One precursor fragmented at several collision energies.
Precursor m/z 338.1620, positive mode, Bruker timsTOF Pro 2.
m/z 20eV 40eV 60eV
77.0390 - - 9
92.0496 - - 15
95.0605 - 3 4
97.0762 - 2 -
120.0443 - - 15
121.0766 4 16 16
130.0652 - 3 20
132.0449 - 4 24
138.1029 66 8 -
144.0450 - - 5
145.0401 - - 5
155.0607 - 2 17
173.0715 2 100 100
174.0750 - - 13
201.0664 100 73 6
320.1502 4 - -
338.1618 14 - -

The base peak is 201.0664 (C11H9N2O2+) when the collision energy is low and 173.0715 (C10H9N2O+) when it is high.
- By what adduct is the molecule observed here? [M+H]+
- Which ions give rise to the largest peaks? 201.0664 C11H9N2O2+; 173.0715 C10H9N2O+; 155.0607 C10H7N2+; 138.1029 C7H12N3+; 121.0766 C7H9N2+; 92.0496 C6H6N+
- Which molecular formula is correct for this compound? C18H19N5O2
- What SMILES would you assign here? Cc1nccc(C(C)NC(=O)CCc2nc3ccccc3c(=O)[nH]2)n1
